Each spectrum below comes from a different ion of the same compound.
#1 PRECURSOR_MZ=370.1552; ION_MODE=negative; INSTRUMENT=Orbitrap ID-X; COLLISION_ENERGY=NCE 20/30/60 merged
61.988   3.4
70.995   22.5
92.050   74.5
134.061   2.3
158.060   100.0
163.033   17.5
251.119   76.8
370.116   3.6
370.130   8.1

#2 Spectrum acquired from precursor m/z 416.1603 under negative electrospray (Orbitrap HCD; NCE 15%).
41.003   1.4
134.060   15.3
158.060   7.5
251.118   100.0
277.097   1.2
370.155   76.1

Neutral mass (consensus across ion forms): 371.1625 from 370.1552 as [M-H]-, 371.1621 from 416.1603 as [M+HCOO]-
- Candidate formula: C23H21N3O2
- Which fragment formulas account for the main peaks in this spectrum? from the [M+HCOO]- precursor, 370.155 C23H20N3O2-; 251.118 C16H15N2O-; 158.060 C10H8NO-; 134.060 C8H8NO-
- In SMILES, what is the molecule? CC1(CC(=O)Nc2ccccc2)Nc2ccccc2C(=O)N1c1ccccc1
